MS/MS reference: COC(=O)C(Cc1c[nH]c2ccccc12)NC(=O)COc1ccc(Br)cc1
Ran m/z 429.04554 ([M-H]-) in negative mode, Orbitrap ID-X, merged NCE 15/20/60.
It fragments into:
**tall (over 30%)** 78.91812 [Br-] 170.94371 [C6H4BrO-] 267.95946 [C10H7BrNO3-] 299.98548 [C11H11BrNO4-]
**medium (5 to 30%)** 211.96999 [C8H7BrNO-] 241.98034 [C9H9BrNO2-] 429.04299 [C20H18BrN2O4-] 96.00825 [C4H2NO2-]
**short (up to 5%)** 183.97533 [C7H7BrN-] 223.96987 [C9H7BrNO-] 239.96477 [C9H7BrNO2-] 227.96439 [C8H7BrNO2-]
